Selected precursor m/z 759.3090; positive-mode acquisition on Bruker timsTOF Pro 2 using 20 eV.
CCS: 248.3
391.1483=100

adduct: [2M+Na]+
formula: C18H20N6O3
rdbe: 12
